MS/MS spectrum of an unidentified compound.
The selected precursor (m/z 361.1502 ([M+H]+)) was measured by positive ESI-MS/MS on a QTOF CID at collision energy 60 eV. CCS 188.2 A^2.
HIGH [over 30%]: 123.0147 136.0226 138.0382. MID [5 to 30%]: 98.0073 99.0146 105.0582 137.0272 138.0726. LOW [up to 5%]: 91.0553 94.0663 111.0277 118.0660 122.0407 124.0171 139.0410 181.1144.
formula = C18H21FN4OS
groups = aniline nitrogen; urea; benzene ring; piperazine; thiazole; aryl fluoride
smiles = O=C(NC(c1nccs1)C1CC1)N1CCN(c2ccccc2F)CC1
